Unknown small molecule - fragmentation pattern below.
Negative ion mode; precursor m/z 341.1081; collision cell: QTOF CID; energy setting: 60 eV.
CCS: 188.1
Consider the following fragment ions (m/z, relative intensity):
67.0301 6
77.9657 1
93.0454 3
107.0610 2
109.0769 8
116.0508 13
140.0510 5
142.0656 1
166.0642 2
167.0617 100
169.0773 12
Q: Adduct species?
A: [M-H]-
Q: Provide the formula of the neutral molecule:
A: C17H18N4O2S
Q: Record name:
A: N-(5-phenylpyridin-2-yl)-1-(propan-2-yl)-1H-pyrazole-4-sulfonamide
Q: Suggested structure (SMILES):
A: CC(C)n1cc(S(=O)(=O)Nc2ccc(-c3ccccc3)cn2)cn1
